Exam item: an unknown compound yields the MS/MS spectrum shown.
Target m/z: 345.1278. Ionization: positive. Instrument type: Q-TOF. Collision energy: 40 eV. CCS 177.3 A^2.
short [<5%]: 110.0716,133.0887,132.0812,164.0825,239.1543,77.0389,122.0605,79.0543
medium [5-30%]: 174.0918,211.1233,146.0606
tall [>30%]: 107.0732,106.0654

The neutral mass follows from [M+H]+ as 345.1278 - 1.0073 = 344.1205 Da.
79 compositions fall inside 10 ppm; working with C18H20N2O3S (+3.1 ppm; RDBE 10).
Identify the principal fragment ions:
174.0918 C11H12NO+, loss of C7H9NO2S
146.0606 C9H8NO+, loss of C9H13NO2S
133.0887 C9H11N+, loss of C9H10NO3S
107.0732 C7H9N+, loss of C11H12NO3S
106.0654 C7H8N+, loss of C11H13NO3S
Substructures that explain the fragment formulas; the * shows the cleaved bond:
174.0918 *c1ccc2c(c1)N(C(C)=O)CCC2
133.0887 *c1ccc2c(c1)N(*)CCC2
107.0732 *Nc1ccc(C)cc1
106.0654 *Nc1ccc(C)cc1
With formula C18H20N2O3S, the structure that explains the spectrum is CC(=O)N1CCCc2ccc(S(=O)(=O)Nc3ccc(C)cc3)cc21.
Heads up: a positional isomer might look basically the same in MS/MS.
